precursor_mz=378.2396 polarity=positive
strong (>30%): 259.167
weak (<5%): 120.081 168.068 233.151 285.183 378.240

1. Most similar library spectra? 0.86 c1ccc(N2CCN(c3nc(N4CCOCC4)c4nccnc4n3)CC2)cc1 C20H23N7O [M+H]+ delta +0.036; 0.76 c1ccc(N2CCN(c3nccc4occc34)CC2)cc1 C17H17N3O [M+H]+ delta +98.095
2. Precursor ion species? [M+H]+
3. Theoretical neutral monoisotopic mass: 377.2328
4. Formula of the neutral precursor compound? C21H27N7
5. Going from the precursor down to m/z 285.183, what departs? C6H7N
6. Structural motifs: aniline nitrogen; benzene ring; piperidine; piperazine; pyrazole; pyrimidine
7. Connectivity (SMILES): c12nc(N3CCN(c4ccccc4)CC3)nc(N3CCCCC3)c1cnn2C
8. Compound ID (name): 1-methyl-6-(4-phenylpiperazin-1-yl)-4-(piperidin-1-yl)-1H-pyrazolo[3,4-d]pyrimidine
9. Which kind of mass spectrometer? Orbitrap ID-X
10. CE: NCE 45%
